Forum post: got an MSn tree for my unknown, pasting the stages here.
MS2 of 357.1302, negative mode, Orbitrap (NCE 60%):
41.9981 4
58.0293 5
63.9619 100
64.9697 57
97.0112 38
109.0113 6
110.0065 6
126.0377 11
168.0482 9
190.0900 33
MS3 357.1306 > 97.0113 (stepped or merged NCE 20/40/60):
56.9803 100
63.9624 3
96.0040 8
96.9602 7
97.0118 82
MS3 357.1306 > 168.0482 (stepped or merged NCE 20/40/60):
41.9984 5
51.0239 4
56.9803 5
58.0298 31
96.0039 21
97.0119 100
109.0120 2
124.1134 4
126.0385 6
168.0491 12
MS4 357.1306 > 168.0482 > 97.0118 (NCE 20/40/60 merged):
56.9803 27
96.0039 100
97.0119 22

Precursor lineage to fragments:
C16H25N2O3S2- -(C11H20N2O3S)-> C5H5S-
C16H25N2O3S2- -(C8H15NO2S)-> C8H10NOS- -(C3H5NO)-> C5H5S-
Identify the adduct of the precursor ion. [M-H]-. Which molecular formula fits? C16H26N2O3S2. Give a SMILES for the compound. CC(=O)NCCc1ccc(S(=O)(=O)NC2CCCCCCC2)s1.
